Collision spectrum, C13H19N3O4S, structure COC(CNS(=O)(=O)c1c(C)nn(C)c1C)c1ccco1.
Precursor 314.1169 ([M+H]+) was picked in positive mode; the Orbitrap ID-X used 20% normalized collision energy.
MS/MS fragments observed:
[108.0441 8][C6H6NO+] [109.0520 16][C6H7NO+] [111.0914 4][C6H11N2+] [157.0429 5][C6H9N2OS+] [173.0379 100][C6H9N2O2S+] [282.0913 22][C12H16N3O3S+] [314.1175 6][C13H20N3O4S+]
